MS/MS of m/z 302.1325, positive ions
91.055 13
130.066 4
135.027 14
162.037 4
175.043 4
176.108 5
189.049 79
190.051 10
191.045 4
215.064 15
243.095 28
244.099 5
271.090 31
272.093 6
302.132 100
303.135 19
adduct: [M+H]+
neutral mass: 301.1249
formula: C16H19N3OS
precursor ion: C16H20N3OS+
fragments: 271.090 C15H15N2OS+; 243.095 C14H15N2S+; 215.064 C12H11N2S+; 189.049 C10H9N2S+; 162.037 C9H8NS+
smiles: c1nc(N2CCC(C(=O)NC)CC2)sc1-c1ccccc1
instrument: Bruker timsTOF Pro 2
collision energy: stepped 20/40/60 eV
ccs: 173.0
